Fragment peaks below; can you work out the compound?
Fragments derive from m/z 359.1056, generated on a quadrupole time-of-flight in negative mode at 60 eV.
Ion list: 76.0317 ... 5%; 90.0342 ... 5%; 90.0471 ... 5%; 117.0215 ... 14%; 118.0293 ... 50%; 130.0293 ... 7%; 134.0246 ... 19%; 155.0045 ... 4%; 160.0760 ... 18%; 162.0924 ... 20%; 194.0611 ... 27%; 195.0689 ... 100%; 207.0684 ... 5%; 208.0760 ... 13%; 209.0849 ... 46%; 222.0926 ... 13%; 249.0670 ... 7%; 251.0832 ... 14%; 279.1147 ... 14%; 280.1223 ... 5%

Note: [M-H]- assumed; M = 359.1056 + 1.0073 = 360.1129 Da.
For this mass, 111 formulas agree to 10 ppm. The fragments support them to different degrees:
C11H17FN8O3S +0.1 ppm, 100%
C12H21N6O3PS -1.3 ppm, 99%
C18H17FN2O5 +2.0 ppm, 98%
C18H20N2O4S -4.2 ppm, 99%
Coverage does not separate C18H20N2O4S from C11H17FN8O3S; the formula is C18H20N2O4S (-4.2 ppm, RDBE 10).
Assigned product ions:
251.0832 C15H11N2O2-, loss of C3H8O2S
194.0611 C13H8NO-, loss of C5H11NO3S
162.0924 C10H12NO-, loss of C8H7NO3S
160.0760 C10H10NO-, loss of C8H9NO3S
118.0293 C7H4NO-, loss of C11H15NO3S
Annotation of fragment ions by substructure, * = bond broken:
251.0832 *c1ccc(NC(=O)c2cccc(C(=O)N(*)C)c2)cc1
194.0611 *c1ccc(NC(=O)c2cccc(*)c2)cc1
162.0924 *c1cccc(C(=O)N(C)CC)c1
160.0760 *c1cccc(C(=O)N(C)CC)c1
All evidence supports C18H20N2O4S with the connectivity c1cc(C(=O)Nc2ccc(S(C)(=O)=O)cc2)cc(C(=O)N(C)CC)c1.
